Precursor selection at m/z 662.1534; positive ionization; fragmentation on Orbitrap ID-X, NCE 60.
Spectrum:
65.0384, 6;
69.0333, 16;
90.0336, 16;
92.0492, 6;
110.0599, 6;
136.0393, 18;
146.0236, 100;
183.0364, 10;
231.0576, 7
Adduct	[M+H]+
Formula	C32H23ClF3N7O4
Groups	amide, urea, benzene ring, pyridine, trifluoromethyl, aryl chloride
Smiles	O=C(Nc1cccc(-c2nc(-c3ccc(NC(=O)c4cccnc4)cc3Cl)no2)c1)Nc1ccc(NC(=O)C2CC2)c(C(F)(F)F)c1
Name	EGFR-IN-8
